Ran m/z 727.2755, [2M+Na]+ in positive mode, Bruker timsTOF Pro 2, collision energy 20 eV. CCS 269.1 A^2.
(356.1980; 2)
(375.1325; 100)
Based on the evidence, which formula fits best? C20H20N2O4. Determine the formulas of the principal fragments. 375.1325 C20H20N2NaO4+.
